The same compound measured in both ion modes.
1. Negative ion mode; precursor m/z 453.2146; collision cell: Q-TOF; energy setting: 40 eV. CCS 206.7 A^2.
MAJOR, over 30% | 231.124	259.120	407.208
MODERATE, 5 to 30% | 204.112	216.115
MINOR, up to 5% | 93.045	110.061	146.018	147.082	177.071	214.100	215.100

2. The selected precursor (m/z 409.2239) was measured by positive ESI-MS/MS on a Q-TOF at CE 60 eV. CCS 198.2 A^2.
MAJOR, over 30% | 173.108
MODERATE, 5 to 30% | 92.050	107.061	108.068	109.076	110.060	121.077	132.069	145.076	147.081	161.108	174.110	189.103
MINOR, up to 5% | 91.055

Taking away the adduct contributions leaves 408.2164 from 453.2146 as [M+HCOO]-; 408.2166 from 409.2239 as [M+H]+.
Formula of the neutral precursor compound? C23H28N4O3. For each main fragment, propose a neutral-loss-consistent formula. from the [M+H]+ precursor, 173.108 C11H13N2+, 147.081 C10H11O+, 110.060 C6H8NO+, 107.061 C6H7N2+, 92.050 C6H6N+. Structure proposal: COc1ccc2c(c1)C(C(=O)NCc1cccnc1N1CCC(C(N)=O)CC1)CC2.
